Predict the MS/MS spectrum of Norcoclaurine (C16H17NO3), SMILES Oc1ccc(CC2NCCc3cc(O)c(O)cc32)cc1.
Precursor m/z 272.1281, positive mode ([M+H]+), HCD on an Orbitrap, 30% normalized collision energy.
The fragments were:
mass/charge  I  ion
107.049  1000  C7H7O+
161.060  329  C10H9O2+
255.102  298  C16H15O3+
123.044  128  C7H7O2+
145.065  104  C10H9O+
272.129  83  C16H18NO3+
121.028  82  C7H5O2+
143.049  79  C10H7O+
237.091  53  C16H13O2+
209.096  27  C15H13O+
